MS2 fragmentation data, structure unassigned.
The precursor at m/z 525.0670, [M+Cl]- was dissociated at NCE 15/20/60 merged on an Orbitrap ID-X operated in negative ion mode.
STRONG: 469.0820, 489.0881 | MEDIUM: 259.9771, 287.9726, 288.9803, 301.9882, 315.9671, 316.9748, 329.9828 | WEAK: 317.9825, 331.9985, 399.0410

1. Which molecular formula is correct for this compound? C23H21Cl2FN4O3
2. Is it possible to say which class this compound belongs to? Organoheterocyclic compounds > Diazanaphthalenes > Benzodiazines
3. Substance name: Poziotinib
4. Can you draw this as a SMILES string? C=CC(=O)N1CCC(Oc2cc3c(Nc4ccc(Cl)c(Cl)c4F)ncnc3cc2OC)CC1
